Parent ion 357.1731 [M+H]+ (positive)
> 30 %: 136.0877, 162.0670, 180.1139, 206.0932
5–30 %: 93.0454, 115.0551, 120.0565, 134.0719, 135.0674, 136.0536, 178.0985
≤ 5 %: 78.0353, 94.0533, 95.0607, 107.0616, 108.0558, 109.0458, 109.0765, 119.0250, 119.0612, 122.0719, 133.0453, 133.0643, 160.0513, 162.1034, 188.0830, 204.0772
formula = C19H21FN4O2
fragments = 206.0932 C10H12N3O2+
smiles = O=C(Nc1cccnc1N1CCOCC1)NC1CC1c1cccc(F)c1
instrument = Bruker timsTOF Pro 2
collision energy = 40 eV
ccs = 179.1
